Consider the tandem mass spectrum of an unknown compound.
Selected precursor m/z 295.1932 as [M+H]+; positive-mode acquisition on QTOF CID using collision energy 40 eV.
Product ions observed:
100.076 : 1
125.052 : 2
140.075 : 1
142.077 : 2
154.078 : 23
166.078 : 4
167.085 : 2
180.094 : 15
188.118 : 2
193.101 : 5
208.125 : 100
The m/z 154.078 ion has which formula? C7H9FN3+
Detected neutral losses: C4H9NO (morpholine) to 208.125
Give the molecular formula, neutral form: C15H23FN4O
Translate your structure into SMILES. CCc1ncnc(N2CCCC2CN2CCOCC2)c1F
Compound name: 4-{[1-(6-ethyl-5-fluoropyrimidin-4-yl)pyrrolidin-2-yl]methyl}morpholine
